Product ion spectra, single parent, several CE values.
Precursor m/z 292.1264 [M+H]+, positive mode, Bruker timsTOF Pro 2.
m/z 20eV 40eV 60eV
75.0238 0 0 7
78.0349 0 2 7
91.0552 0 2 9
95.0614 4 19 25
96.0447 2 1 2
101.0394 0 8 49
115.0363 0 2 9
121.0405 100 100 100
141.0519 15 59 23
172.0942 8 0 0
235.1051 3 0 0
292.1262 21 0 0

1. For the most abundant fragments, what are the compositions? 141.0519 C8H7F2+, 121.0405 C6H5N2O+
2. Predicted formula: C15H15F2N3O
3. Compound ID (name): 1-[1-(3,4-difluorophenyl)ethyl]-1-methyl-3-(pyridin-4-yl)urea
4. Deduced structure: CC(c1ccc(F)c(F)c1)N(C)C(=O)Nc1ccncc1
